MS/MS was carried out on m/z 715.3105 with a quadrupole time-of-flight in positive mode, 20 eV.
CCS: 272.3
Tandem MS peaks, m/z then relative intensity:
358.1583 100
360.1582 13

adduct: [2M+H]+
formula: C19H23N3O2S
fragments: 358.1583 C19H24N3O2S+
